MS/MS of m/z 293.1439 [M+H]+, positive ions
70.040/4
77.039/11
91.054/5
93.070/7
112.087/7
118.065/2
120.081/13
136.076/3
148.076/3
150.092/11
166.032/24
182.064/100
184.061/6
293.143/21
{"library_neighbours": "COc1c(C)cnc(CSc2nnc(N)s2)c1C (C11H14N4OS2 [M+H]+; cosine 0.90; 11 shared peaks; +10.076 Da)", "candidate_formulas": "C9H15F3N8 (-1.9 ppm), C14H20N4OS (+2.9 ppm), C9H20F4N4S (+7.3 ppm), C6H19ClF2N8O (+9.5 ppm); 24 CHNOPSFCl formulas within 10 ppm", "formula": "C14H20N4OS", "smiles": "COc1c(C)cnc(CSc2nncn2C(C)C)c1C", "instrument": "Bruker timsTOF Pro 2", "collision_energy": "stepped 20/40/60 eV", "ccs": "168.7"}
